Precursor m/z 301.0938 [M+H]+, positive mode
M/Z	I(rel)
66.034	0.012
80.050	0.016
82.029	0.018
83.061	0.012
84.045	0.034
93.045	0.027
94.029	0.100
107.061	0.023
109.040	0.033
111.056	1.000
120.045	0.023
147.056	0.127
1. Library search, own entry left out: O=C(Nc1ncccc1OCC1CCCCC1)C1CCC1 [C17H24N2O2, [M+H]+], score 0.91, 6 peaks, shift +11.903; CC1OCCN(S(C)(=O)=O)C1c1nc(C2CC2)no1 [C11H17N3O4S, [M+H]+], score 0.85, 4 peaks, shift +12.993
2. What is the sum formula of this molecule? C14H12N4O4
3. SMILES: O=C(CCc1nc(-c2ccoc2)no1)Nc1cnccc1O
4. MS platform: Bruker timsTOF Pro 2
5. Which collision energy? 60 eV
6. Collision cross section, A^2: 167.3
